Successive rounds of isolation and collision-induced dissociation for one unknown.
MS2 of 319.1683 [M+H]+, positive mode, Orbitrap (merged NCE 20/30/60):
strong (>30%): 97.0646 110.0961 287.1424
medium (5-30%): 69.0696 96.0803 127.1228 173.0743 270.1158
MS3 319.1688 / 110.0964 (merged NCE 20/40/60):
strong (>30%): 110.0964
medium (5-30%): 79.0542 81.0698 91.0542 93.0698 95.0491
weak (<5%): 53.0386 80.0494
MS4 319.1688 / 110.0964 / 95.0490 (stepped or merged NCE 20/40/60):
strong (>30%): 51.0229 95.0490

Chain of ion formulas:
C14H27N2O4S+, minus C7H15NO4S gives C7H12N+
Formula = C14H26N2O4S
Smiles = COC1(CS(=O)(=O)N2CC3CCCC3(N)C2)CCOCC1
